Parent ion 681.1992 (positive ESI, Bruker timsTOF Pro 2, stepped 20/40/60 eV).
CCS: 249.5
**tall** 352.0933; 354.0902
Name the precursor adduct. [2M+Na]+
Elemental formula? C16H16ClN5O
Q: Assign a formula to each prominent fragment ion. 352.0933 C16H16ClN5NaO+
